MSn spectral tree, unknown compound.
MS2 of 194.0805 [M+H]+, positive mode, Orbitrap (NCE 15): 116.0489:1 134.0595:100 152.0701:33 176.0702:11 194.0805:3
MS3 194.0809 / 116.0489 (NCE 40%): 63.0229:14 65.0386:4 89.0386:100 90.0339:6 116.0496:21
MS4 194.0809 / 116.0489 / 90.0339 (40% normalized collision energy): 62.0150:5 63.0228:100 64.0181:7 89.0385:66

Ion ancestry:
C10H12NO3+, minus C2H6O3 gives C8H6N+, minus C2H2 gives C6H4N+
formula	C10H11NO3
smiles	C(C)(=O)N(C)c1ccccc1C(=O)O
